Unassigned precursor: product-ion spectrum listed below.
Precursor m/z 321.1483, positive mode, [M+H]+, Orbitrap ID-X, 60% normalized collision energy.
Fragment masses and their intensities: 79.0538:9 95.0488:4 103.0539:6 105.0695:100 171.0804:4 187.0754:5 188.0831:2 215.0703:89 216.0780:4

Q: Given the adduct [M+H]+, what is the neutral mass? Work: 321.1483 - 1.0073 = 320.1410 Da.
22 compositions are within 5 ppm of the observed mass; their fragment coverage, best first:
C11H18F2N6O3 +0.6 ppm, 100%
C21H20O3 -0.7 ppm, 100%
C18H21FO4 -4.3 ppm, 100%
C12H22FN4O3P -1.0 ppm, 98%
C16H23F3OS -3.6 ppm, 95%
Rather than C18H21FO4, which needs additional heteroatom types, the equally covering C21H20O3 is selected (-0.7 ppm, RDBE 12).
Key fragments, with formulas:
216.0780 C13H12O3+, loss of C8H9
215.0703 C13H11O3+, loss of C8H10
187.0754 C12H11O2+, loss of C9H10O
171.0804 C12H11O+, loss of C9H10O2
105.0695 C8H9+, loss of C13H12O3
103.0539 C8H7+, loss of C13H14O3
79.0538 C6H7+, loss of C15H14O3
Annotation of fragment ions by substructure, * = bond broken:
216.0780 *Oc1cc(C)cc2oc(=O)c3c(c12)CCC3
215.0703 *Oc1cc(C)cc2oc(=O)c3c(c12)CCC3
187.0754 *c1cc(*)c2c3c(c(=O)oc2c1)CCC3
105.0695 *Cc1cccc(C)c1
Formula C21H20O3 - structure C(Oc1cc(C)cc2oc(=O)c3c(c12)CCC3)c1cccc(C)c1.
